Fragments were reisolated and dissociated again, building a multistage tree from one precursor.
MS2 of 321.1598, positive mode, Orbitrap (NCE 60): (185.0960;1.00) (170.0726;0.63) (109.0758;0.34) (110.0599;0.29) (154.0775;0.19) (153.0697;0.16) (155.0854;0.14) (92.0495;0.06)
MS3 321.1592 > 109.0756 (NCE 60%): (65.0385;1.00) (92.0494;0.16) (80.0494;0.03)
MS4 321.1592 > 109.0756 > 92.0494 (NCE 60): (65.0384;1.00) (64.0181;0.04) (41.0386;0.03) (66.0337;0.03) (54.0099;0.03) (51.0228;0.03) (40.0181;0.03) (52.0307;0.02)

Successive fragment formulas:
C20H21N2O2+ -(C14H12O2)-> C6H9N2+ -(H3N)-> C6H6N+
Adduct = [M+H]+
Formula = C20H20N2O2
Smiles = COc1ccc2cc(C(C)C(=O)NCc3ccccn3)ccc2c1
